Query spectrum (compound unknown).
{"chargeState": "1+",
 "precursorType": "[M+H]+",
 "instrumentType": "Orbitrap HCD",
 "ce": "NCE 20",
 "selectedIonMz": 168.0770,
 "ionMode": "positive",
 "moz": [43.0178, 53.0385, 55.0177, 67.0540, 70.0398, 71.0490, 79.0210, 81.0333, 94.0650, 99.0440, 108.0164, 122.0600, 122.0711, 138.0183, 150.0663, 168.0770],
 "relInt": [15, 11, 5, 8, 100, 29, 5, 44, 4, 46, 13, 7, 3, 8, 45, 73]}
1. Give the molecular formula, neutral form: C7H9N3O2
2. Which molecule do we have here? (1R,3r)-3-(1H-1,2,3-triazol-1-yl)cyclobutane-1-carboxylic acid
3. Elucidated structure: O=C(O)C1CC(n2ccnn2)C1
